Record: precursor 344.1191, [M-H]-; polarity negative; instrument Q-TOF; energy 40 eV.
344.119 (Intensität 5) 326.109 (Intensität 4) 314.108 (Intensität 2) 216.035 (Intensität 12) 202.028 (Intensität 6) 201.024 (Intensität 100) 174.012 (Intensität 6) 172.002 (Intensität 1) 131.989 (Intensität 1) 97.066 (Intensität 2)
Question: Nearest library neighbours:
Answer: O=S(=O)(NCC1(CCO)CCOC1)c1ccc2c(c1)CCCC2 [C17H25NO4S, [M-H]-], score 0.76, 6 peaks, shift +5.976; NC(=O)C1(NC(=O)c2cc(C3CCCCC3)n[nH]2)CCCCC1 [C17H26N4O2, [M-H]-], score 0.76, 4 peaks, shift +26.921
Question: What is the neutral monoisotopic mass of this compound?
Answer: 345.1259
Question: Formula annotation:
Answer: C16H19N5O2S
Question: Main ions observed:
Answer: 326.109 C16H16N5OS-, 216.035 C9H6N5S-, 201.024 C9H5N4S-
Question: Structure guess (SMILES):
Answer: OCCC1(CNc2ccc3nnc(-c4ccsc4)n3n2)CCOC1
